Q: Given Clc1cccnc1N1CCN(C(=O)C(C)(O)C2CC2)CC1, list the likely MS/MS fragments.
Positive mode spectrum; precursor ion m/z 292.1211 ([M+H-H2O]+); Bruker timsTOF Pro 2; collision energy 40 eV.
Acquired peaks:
over 30% at m/z 111.996; 155.038; 181.054; 182.049; 224.059.
5 to 30% at m/z 103.041; 110.097; 114.013; 129.021; 139.007; 152.027; 153.020.
up to 5% at m/z 140.029; 141.023; 164.025.
Ion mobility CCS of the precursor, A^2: 165.4
